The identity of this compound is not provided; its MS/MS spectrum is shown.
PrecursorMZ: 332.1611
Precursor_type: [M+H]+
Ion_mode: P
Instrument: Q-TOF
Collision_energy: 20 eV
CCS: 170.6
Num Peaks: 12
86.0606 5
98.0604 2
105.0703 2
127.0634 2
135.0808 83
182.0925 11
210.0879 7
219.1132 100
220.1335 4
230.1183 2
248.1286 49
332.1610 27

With [M+H]+ as the ion type, we get M = 332.1611 - 1.0073 = 331.1538.
44 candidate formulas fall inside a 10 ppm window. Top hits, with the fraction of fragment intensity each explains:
C10H21N9O2S -0.2 ppm, 100%
C17H21N3O4 +1.9 ppm, 100%
C11H22N7O3P +5.0 ppm, 100%
C15H18FN7O -5.6 ppm, 100%
Fragment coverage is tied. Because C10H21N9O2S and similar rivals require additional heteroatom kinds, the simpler C17H21N3O4 is chosen (+1.9 ppm; RDBE 9).
MS2 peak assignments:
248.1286 C14H18NO3+, loss of C3H4N2O
210.0879 C9H12N3O3+, loss of C8H10O
182.0925 C8H12N3O2+, loss of C9H10O2
135.0808 C9H11O+, loss of C8H11N3O3
86.0606 C4H8NO+, loss of C13H14N2O3
The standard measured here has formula C17H21N3O4 and structure CCc1ccc(OCC(=O)N2CCOCC2c2nnc(C)o2)cc1.
